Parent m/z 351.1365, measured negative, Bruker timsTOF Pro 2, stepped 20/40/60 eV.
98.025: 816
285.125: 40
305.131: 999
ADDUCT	[M+HCOO]-
FORMULA	C16H19FN2O3
FRAGMENTS	305.131 C16H18FN2O3-, 98.025 C4H4NO2-
SMILES	O=C(CCN1C(=O)CCC1=O)NCCCc1cccc(F)c1
NAME	3-(2,5-dioxopyrrolidin-1-yl)-N-[3-(3-fluorophenyl)propyl]propanamide
